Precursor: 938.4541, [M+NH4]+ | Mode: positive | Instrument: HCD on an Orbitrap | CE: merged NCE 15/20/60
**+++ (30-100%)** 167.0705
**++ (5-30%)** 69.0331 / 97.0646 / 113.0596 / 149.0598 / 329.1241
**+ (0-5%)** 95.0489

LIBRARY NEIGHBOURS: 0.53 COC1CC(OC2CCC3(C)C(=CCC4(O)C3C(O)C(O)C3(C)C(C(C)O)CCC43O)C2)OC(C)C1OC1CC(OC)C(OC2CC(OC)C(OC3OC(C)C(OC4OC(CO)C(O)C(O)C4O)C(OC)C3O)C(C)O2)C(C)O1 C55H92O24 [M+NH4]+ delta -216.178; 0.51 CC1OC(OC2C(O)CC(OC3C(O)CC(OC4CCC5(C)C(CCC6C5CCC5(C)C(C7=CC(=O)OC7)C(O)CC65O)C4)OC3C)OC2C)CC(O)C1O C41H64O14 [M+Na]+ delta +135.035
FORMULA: C50H64O16
FRAGMENTS: 167.0705 C9H11O3+; 149.0598 C9H9O2+; 113.0596 C6H9O2+; 97.0646 C6H9O+; 95.0489 C6H7O+; 69.0331 C4H5O+
SMILES: COc1cccc(C)c1C(=O)OC1CC(OC2C(O)CC(OC3CCCC4C3C=CC3CCCCC=CC5C=C(C(=O)O)C(C)CC56OC(=O)C(=C6O)OC(=O)C34C)OC2C)OC(C)C1O
NAME: Deschlorothricin
